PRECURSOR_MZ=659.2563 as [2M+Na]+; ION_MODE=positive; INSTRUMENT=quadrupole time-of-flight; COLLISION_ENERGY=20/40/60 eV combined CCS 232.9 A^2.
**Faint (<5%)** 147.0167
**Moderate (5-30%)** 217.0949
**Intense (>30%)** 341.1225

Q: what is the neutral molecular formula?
C15H18N4O4
Structural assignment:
Cc1cc(NC(=O)N(Cc2ccc([N+](=O)[O-])cc2)C(C)C)no1
